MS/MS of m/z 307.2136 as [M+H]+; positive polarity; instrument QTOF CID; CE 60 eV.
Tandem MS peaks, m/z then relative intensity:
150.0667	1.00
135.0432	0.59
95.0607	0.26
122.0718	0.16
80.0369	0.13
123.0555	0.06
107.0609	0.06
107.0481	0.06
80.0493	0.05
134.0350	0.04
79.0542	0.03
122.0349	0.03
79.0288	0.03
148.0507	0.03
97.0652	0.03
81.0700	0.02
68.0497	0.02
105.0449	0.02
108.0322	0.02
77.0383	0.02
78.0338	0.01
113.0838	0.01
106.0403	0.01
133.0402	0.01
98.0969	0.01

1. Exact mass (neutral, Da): 306.2056
2. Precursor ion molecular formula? C16H27N4O2+
3. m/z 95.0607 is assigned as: C5H7N2+
4. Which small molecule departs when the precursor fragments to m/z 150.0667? C9H19NO
5. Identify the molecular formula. C16H26N4O2
6. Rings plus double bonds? 6
7. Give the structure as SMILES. CCCN(CC1CCCCO1)C(=O)Nc1cnc(CC)nc1
